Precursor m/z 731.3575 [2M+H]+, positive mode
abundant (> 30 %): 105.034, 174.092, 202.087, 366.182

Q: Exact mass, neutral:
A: 365.1739
Q: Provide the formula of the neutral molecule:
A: C21H23N3O3
Q: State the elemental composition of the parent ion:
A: C42H47N6O6+
Q: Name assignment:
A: 1-benzoyl-N-[4-(ethylcarbamoyl)phenyl]pyrrolidine-2-carboxamide
Q: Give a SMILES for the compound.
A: CCNC(=O)c1ccc(NC(=O)C2CCCN2C(=O)c2ccccc2)cc1
Q: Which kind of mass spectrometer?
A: Bruker timsTOF Pro 2
Q: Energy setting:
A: stepped 20/40/60 eV
Q: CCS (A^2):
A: 280.9
